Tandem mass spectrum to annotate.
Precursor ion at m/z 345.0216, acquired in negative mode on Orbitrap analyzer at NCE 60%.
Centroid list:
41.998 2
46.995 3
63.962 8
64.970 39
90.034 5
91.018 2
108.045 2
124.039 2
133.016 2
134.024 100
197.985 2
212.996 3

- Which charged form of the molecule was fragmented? [M-H]-
- So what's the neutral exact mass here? 346.0293
- Which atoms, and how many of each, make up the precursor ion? C12H13N2O6S2-
- Neutral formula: C12H14N2O6S2
- Total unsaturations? 7
- SMILES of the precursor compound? C(CSC)C(NS(=O)(=O)c1ccc2[nH]c(=O)oc2c1)C(=O)O
